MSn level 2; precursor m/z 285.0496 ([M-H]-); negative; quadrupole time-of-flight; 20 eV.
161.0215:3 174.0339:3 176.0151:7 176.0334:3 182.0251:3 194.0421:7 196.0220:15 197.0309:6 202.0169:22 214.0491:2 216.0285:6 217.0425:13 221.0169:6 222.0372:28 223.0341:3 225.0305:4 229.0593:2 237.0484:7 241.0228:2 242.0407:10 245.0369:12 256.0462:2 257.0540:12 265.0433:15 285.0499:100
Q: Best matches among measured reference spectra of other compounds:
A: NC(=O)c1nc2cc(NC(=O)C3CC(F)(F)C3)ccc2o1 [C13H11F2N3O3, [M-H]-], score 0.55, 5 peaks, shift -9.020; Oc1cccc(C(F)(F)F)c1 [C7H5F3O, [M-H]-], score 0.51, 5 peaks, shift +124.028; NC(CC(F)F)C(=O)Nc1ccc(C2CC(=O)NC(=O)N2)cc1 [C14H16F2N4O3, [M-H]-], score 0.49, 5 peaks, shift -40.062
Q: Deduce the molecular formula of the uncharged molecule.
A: C12H9F3N2O3
Q: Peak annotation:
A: 265.0433 C12H7F2N2O3-, 257.0540 C11H8F3N2O2-, 245.0369 C12H6FN2O3-, 237.0484 C11H7F2N2O2-, 225.0305 C12H5N2O3-, 216.0285 C9H5F3NO2-, 196.0220 C9H4F2NO2-, 176.0151 C9H3FNO2-
Q: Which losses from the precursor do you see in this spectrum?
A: FH (hydrogen fluoride) to 265.0433; CO (carbon monoxide) to 257.0540
Q: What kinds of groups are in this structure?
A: amide, phenol, benzene ring, trifluoromethyl
Q: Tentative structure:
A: O=C(Cc1ccon1)Nc1ccc(O)c(C(F)(F)F)c1
Q: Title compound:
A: N-[4-hydroxy-3-(trifluoromethyl)phenyl]-2-(1,2-oxazol-3-yl)acetamide
